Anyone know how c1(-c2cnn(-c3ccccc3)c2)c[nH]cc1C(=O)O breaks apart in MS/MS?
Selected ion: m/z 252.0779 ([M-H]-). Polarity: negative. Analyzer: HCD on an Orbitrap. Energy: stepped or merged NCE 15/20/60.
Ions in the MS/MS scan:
252.0771 (180, C14H10N3O2-), 208.0872 (999, C13H10N3-), 181.0767 (85), 180.0691 (54), 154.0660 (24), 141.0457 (38, C9H5N2-), 104.0380 (294)
